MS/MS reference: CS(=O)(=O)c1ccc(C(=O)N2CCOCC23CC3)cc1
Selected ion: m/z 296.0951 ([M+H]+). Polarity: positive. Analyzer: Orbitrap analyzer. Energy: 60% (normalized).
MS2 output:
strong (>30%): 121.0279
medium (5-30%): 65.0382 79.0208 92.0252 92.0490 111.0435 183.0105
weak (<5%): 63.9974 68.0491 79.0538 91.0539 93.0694 95.0487 120.0201
